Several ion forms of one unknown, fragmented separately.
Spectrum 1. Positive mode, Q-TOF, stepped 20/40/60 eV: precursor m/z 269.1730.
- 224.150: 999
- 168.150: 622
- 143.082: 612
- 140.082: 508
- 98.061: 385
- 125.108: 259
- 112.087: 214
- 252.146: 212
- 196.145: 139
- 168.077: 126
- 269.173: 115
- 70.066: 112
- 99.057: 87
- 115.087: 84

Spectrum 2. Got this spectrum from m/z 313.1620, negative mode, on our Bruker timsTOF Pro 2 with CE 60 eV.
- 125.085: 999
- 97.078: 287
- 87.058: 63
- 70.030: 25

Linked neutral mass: 268.1657 from 269.1730 as [M+H]+; 268.1638 from 313.1620 as [M+HCOO]-
Q: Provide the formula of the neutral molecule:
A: C11H20N6O2
Q: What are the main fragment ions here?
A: from the [M+H]+ precursor, 252.146 C11H18N5O2+; 224.150 C10H18N5O+; 143.082 C6H11N2O2+; 98.061 C5H8NO+; 70.066 C4H8N+
Q: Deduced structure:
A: CC(NC(=O)C(C)n1nnnc1C(C)(C)C)C(N)=O
